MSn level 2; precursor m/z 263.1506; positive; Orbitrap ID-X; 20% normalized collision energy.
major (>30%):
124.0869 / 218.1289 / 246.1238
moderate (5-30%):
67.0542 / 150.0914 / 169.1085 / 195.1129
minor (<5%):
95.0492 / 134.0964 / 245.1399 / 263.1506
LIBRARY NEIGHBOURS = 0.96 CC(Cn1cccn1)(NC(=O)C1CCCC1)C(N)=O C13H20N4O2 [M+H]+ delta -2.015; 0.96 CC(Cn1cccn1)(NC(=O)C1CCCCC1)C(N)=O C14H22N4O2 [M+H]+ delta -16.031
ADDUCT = [M+H]+
NEUTRAL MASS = 262.1430
FORMULA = C13H18N4O2
NEUTRAL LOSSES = H3N (ammonia) to 246.1238; CH3NO (formamide (or NH3 + CO)) to 218.1289
SMILES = CC(Cn1cccn1)(NC(=O)C1CC=CC1)C(N)=O
